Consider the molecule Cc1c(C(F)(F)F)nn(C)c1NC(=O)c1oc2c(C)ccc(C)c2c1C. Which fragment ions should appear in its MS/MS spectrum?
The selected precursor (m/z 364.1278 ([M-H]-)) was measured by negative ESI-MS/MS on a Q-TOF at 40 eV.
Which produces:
Tall, >30%: 159.0818 [C11H11O-]
Medium, 5-30%: 157.0660 [C11H9O-]	204.0393 [C7H5F3N3O-]	364.1292 [C18H17F3N3O2-]
Short, <5%: 131.0866 [C10H11-]	144.0581
